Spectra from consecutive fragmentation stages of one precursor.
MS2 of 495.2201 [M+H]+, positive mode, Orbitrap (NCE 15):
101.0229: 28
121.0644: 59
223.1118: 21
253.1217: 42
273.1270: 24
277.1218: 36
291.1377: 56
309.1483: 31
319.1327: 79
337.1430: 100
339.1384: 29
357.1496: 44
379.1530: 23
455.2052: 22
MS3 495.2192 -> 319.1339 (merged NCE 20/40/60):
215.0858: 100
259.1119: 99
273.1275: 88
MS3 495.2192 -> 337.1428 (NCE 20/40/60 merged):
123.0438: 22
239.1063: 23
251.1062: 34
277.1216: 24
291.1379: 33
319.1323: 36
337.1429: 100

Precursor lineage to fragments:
C26H33F2O7+ -(C8H13FO3)-> C18H20FO4+
1. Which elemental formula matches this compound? C26H32F2O7
2. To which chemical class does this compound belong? Pregnane steroids
3. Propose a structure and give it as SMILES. CC(=O)OCC(=O)C12OC(C)(C)OC1CC1C3CC(F)C4=CC(=O)C=CC4(C)C3(F)C(O)CC12C
4. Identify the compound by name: fluocinonide
